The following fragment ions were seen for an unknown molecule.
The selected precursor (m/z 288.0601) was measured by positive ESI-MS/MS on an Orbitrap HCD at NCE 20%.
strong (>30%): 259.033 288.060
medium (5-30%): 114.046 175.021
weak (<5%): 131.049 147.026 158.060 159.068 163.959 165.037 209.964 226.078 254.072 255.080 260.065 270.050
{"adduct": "[M+H-H2O]+", "formula": "C14H12FN3O2S", "smiles": "OC(CNc1ncc(F)cn1)c1ccc(-c2ccco2)s1"}
